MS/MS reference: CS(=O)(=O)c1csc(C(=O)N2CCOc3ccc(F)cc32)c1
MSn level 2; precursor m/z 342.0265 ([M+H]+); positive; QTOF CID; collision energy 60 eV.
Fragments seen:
80.980 | 3 / 81.988 | 100 / 97.983 | 6 / 109.983 | 88 / 111.026 | 2 / 124.057 | 2 / 125.977 | 7 / 188.968 | 89
Ion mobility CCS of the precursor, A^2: 173.9
